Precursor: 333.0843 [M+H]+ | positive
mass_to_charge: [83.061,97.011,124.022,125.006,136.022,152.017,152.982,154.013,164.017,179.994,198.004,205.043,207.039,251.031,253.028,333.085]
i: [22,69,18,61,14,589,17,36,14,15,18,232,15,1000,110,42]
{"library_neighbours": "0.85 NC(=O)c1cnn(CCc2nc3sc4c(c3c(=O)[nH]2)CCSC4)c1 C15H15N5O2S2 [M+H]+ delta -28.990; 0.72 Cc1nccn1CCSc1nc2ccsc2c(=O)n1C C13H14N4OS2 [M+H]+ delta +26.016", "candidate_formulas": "C15H16N4OS2 (+1.4 ppm), C18H15F2O2P (-2.3 ppm), C10H11F3N8S (-2.8 ppm), C12H20ClF2O4P (+4.3 ppm), C9H19Cl2FN6S (+5.2 ppm); 92 CHNOPSFCl formulas within 10 ppm", "formula": "C15H16N4OS2", "rdbe": "10", "smiles": "c1(CCn2cc(C)cn2)nc2sc3c(c2c(=O)[nH]1)CCSC3", "instrument": "Bruker timsTOF Pro 2", "collision_energy": "stepped 20/40/60 eV", "ccs": "175.5"}
